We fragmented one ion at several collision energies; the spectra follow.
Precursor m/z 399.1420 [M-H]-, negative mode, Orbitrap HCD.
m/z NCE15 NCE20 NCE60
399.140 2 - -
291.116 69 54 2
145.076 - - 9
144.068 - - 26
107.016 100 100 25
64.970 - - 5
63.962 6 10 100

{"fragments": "291.116 C15H19N2O2S-, 144.068 C9H8N2-, 63.962 O2S-", "formula": "C18H28N2O4S2", "smiles": "CCCS(=O)(=O)N1CCCc2cc(NS(=O)(=O)C3CCCCC3)ccc21"}
